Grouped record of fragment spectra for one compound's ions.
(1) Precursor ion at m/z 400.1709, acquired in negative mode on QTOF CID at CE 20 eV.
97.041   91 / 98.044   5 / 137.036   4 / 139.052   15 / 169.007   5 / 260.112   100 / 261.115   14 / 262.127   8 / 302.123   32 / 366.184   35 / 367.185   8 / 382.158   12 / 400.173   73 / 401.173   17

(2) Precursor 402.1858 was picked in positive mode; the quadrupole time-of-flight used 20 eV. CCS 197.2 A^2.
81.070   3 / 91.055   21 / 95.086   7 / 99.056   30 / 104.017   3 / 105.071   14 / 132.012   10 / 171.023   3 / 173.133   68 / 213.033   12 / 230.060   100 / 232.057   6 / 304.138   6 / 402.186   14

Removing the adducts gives 401.1782 from 400.1709 as [M-H]-; 401.1785 from 402.1858 as [M+H]+.
{"formula": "C21H27N3O3S", "fragments": "from the [M-H]- precursor, 382.158 C21H24N3O2S-, 302.123 C17H20NO2S-, 260.112 C15H18NOS-, 139.052 C6H7N2O2-, 97.041 C4H5N2O-", "smiles": "Cc1cc(NC(=O)CSCC(=O)NC(c2ccccc2)C2CCCCC2)no1"}
